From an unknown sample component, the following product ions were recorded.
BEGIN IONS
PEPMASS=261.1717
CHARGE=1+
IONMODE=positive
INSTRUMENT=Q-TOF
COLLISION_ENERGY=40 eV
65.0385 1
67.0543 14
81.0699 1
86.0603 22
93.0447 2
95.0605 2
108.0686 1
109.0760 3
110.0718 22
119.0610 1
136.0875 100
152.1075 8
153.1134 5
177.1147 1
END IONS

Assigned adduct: [M+H]+. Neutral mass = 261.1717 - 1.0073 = 260.1644 Da.
Of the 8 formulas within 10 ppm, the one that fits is C14H20N4O (+2.7 ppm, RDBE 7).
Interpretation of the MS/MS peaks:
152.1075 C9H14NO+, loss of C5H7N3
136.0875 C7H10N3+, loss of C7H11NO
110.0718 C5H8N3+, loss of C9H13NO
86.0603 C4H8NO+, loss of C10H13N3
67.0543 C5H7+, loss of C9H14N4O
Each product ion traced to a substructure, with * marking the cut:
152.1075 *CCNC(=O)CC1C=CCC1
136.0875 *CCNc1ccc(C)nn1
110.0718 *Nc1ccc(C)nn1
86.0603 *CCNC(=O)C*
Answer: C14H20N4O, C(C(=O)NCCNc1ccc(C)nn1)C1C=CCC1
